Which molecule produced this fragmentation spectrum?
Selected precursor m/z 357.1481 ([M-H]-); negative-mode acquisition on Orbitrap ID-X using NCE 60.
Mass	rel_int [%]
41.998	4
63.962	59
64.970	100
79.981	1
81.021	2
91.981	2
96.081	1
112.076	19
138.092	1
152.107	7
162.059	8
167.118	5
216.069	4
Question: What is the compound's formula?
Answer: C16H26N2O5S
Question: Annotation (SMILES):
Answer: CCC1C(C(=O)O)CCN1S(=O)(=O)C1CN(C(=O)C2CCCC2)C1
